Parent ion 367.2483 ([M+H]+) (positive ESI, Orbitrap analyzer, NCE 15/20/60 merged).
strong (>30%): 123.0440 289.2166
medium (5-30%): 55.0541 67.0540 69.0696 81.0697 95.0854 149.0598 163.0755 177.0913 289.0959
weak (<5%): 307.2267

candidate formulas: C14H34N6O3S (-0.8 ppm), C21H34O5 (+1.1 ppm), C19H36F2O2S (+1.7 ppm), C18H35FO6 (-2.0 ppm), C15H35N4O4P (+3.9 ppm); 14 CHNOPSFCl formulas within 5 ppm
formula: C21H34O5
rdbe: 5
class: Lipids and lipid-like molecules > Fatty Acyls > Fatty alcohols
smiles: CC(=O)OC(CCCCCCCCCC(C)O)Cc1cc(O)cc(O)c1
